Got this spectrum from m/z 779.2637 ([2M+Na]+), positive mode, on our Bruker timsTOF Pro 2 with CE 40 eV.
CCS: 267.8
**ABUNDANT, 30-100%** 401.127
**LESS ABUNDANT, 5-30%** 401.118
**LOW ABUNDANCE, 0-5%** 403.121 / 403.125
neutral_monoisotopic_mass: 378.1362. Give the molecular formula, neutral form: C17H22N4O4S.
